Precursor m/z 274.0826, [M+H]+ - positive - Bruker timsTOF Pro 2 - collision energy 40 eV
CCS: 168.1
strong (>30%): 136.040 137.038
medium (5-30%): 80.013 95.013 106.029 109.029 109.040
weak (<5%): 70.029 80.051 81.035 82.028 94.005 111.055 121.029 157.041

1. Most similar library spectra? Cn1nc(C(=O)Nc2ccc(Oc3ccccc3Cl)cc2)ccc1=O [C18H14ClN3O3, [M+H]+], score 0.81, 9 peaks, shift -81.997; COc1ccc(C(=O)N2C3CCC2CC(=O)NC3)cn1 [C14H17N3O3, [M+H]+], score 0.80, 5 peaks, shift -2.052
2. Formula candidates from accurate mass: C13H11N3O4 (+1.3 ppm), C9H18F2NO2PS (-3.9 ppm), C11H16NO5P (-4.7 ppm); 30 CHNOPSFCl formulas within 10 ppm
3. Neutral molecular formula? C13H11N3O4
4. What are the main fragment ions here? 136.040 C7H6NO2+, 109.040 C5H5N2O+, 109.029 C6H5O2+, 106.029 C6H4NO+, 80.013 C4H2NO+
5. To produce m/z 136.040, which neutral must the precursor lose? C6H6N2O2
6. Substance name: N-(1,3-dioxaindan-5-yl)-1-methyl-6-oxo-1,6-dihydropyridazine-3-carboxamide
7. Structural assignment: Cn1nc(C(=O)Nc2ccc3c(c2)OCO3)ccc1=O
